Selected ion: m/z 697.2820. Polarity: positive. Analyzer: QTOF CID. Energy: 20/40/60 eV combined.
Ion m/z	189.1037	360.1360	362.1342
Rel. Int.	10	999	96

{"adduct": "[2M+Na]+", "formula": "C16H23N3O3S", "smiles": "O=C(c1ccccn1)N1CCCC(S(=O)(=O)NC2CCCC2)C1"}
